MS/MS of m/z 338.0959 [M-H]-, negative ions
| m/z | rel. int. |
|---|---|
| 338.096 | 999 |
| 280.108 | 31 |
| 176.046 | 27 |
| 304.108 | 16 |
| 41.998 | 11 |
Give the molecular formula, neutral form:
C18H17N3O2S
Which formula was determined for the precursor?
C18H16N3O2S-
Ring/double-bond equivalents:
12
Which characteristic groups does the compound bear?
amide, benzene ring, pyridine, thiazole
SMILES:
Cc1ccc(-c2nc(NC(=O)c3ccc(=O)n(C)c3)sc2C)cc1
Instrument:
Orbitrap ID-X
Energy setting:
NCE 20%
